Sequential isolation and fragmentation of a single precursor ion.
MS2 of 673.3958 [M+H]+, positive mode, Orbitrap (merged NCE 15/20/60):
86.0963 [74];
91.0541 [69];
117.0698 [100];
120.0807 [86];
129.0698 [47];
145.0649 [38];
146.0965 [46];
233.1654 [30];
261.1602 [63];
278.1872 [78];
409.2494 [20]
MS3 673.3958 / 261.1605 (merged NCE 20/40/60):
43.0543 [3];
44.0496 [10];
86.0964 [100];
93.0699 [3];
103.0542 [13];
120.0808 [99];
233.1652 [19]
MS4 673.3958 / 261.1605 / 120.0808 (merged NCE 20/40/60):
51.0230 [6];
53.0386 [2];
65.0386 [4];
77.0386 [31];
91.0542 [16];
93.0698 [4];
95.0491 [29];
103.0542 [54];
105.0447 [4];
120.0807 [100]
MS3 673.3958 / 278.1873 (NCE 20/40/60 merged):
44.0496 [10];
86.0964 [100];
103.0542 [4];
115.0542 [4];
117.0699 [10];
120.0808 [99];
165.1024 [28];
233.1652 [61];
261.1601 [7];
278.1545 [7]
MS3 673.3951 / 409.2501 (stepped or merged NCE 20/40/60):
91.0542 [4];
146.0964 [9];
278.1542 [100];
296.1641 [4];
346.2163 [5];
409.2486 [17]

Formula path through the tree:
C39H53N4O6+, minus C24H32N2O4 gives C15H21N2O2+, minus C7H11NO2 gives C8H10N+
C39H53N4O6+, minus C24H29NO4 gives C15H24N3O2+
C39H53N4O6+, minus C14H20N2O3 gives C25H33N2O3+
From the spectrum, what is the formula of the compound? C39H52N4O6
Give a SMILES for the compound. CC(C)CC(NC(=O)C(Cc1ccccc1)CC(O)C(Cc1ccccc1)NC(=O)OC(C)(C)C)C(=O)NC(Cc1ccccc1)C(N)=O
